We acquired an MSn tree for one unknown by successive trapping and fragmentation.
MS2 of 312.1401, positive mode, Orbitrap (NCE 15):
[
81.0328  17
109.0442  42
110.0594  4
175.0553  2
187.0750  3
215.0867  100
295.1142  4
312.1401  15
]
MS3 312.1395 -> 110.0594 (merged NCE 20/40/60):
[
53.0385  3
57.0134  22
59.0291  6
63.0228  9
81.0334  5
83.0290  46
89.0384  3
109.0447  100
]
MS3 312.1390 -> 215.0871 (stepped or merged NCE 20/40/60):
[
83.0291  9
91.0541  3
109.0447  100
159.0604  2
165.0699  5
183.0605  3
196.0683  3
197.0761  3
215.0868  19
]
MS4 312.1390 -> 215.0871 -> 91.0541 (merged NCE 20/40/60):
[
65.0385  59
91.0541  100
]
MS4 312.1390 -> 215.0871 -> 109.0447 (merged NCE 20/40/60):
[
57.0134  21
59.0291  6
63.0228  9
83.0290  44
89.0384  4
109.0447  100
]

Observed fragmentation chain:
C19H19FNO2+ -(C13H11FO)-> C6H8NO+
C19H19FNO2+ -(C5H7NO)-> C14H12FO+ -(C7H5FO)-> C7H7+
C19H19FNO2+ -(C5H7NO)-> C14H12FO+ -(C7H6O)-> C7H6F+
adduct	[M+H]+
formula	C19H18FNO2
name	N-{2-[(4-fluorobenzyl)oxy]benzyl}-N-(2-furylmethyl)amine
smiles	Fc1ccc(COc2ccccc2CNCc2ccco2)cc1
